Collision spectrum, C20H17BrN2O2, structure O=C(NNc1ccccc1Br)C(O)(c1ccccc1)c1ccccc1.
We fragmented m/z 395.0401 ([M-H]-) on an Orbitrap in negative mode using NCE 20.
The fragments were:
# TALL (over 30%)
395.039	78.918
# MEDIUM (5 to 30%)
169.960	211.075	210.950	210.067
